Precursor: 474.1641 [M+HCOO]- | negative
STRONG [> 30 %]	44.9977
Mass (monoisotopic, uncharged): 429.1664
Anyone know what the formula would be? C23H22F3N3O2
Please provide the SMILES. O=C(c1ccc(-n2ccc(C(F)(F)F)n2)cc1)N1CCC(C(O)c2ccccc2)CC1
Which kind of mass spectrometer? Orbitrap ID-X
Collision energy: NCE 20%
